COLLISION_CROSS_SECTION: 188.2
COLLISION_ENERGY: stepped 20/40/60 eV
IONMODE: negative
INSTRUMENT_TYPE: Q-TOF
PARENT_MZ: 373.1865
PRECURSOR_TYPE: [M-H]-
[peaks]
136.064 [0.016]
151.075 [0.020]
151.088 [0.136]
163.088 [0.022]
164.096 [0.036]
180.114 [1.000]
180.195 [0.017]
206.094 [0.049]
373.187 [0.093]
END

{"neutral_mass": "374.1930", "formula": "C17H25F3N4O2", "precursor_ion": "C17H24F3N4O2-", "fragments": "206.094 C10H12N3O2-; 180.114 C9H14N3O-; 164.096 C9H12N2O-; 151.088 C8H11N2O-", "groups": "urea; trifluoromethyl", "smiles": "CCc1n[nH]c(=O)c(CNC(=O)NC2CCC(C(F)(F)F)CC2)c1CC", "name": "3-[(5,6-diethyl-3-oxo-2,3-dihydropyridazin-4-yl)methyl]-1-[4-(trifluoromethyl)cyclohexyl]urea"}
